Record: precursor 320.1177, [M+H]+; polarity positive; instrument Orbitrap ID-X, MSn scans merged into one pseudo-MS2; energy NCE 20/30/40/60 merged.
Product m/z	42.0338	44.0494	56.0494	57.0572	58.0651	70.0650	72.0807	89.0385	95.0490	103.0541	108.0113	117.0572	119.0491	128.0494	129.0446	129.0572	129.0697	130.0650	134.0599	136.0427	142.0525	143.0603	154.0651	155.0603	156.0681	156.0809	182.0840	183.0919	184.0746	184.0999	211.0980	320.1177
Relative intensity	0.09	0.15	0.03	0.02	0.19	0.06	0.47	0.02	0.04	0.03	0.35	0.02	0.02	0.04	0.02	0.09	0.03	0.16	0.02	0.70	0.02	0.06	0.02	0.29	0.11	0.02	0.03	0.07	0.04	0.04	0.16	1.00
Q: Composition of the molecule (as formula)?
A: C14H17N5O2S
Q: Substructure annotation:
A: sulfonamide; benzene ring; indole
Q: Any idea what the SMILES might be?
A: CN(C)S(=O)(=O)CCn1cc(-c2ccc3[nH]ccc3c2)nn1
